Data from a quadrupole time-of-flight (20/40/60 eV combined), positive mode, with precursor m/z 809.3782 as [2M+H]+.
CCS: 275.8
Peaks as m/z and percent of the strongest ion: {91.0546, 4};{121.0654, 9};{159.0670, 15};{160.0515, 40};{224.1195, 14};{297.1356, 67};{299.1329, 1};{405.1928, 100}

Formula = C23H24N4O3
Groups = ester, amide, benzene ring, pyrazole, pyrimidine
Name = benzyl 3-{5-methylpyrazolo[1,5-a]pyrimidine-3-amido}bicyclo[2.2.1]heptane-2-carboxylate
Smiles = Cc1ccn2ncc(C(=O)NC3C4CCC(C4)C3C(=O)OCc3ccccc3)c2n1
